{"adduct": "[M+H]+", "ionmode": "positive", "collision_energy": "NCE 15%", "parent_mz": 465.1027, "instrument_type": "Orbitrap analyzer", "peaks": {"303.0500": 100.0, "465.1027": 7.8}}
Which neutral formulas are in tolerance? C21H20O12 (-0.1 ppm), C17H24F4O6S2 (+0.8 ppm), C15H25Cl2F2N4O4P (-0.9 ppm); 204 CHNOPSFCl formulas within 5 ppm. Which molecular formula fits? C21H20O12. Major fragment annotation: 303.0500 C15H11O7+. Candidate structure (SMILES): O=c1cc(-c2ccc(O)c(O)c2)oc2cc(OC3OC(CO)C(O)C(O)C3O)c(O)c(O)c12. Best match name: 6-Hydroxyluteolin 7-glucoside. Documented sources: Globularia alypum, Salvia rosmarinus, Salvia officinalis.
